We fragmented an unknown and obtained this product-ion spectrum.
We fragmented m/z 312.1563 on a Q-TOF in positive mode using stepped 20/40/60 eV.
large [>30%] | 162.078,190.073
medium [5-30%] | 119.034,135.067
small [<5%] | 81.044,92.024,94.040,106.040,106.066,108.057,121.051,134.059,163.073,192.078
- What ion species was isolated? [M+H]+
- Fragment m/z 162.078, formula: C7H8N5+
- Assigned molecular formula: C15H17N7O
- Functional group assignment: amide; pyridine; imidazole; pyrimidine
- Structure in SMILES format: CN(CC(=O)NCCc1ccccn1)c1ncnc2nc[nH]c12
